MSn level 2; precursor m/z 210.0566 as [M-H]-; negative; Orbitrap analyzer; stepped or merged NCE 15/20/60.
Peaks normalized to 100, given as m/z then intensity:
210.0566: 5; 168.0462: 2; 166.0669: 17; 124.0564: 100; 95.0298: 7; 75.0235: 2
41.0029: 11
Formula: C10H10FNO3
Smiles: CC(=O)N(C)c1c(F)cccc1C(=O)O
